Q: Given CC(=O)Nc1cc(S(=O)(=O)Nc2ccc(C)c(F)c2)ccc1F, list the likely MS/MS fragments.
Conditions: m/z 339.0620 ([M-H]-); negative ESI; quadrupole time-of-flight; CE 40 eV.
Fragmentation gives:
123.050	18
124.057	49	C7H7FN-
131.038	100	C8H5NO-
151.044	7
195.000	10
240.070	6
255.095	12
319.057	24	C15H12FN2O3S-
Collision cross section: 172.3
